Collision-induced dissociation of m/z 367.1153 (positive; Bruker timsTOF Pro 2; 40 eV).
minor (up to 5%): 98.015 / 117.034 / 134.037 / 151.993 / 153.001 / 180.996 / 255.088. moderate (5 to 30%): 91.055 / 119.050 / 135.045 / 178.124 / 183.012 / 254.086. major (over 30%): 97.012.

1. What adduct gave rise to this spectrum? [M+H]+
2. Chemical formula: C17H22N2O3S2
3. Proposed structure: CCN(CC)S(=O)(=O)c1cc(C(=O)NCc2cccs2)ccc1C
4. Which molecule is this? 3-(diethylsulfamoyl)-4-methyl-N-[(thiophen-2-yl)methyl]benzamide
